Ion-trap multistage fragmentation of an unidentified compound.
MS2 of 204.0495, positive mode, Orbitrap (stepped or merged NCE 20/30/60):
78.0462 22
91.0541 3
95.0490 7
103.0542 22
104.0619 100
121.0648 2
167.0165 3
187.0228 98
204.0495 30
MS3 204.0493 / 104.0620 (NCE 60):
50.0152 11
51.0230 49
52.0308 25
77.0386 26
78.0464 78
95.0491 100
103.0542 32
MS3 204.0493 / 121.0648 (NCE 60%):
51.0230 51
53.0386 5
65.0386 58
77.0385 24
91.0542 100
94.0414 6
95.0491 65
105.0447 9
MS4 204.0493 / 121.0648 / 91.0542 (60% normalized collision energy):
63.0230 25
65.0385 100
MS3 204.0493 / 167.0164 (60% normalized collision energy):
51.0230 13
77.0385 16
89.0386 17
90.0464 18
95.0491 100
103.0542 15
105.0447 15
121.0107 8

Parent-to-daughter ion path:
C8H11FNO2S+, minus FH3NO2S gives C8H8+
C8H11FNO2S+, minus FH4N gives C8H7O2S+
Adduct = [M+H]+
Formula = C8H10FNO2S
Smiles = NCCc1ccc(S(=O)(=O)F)cc1
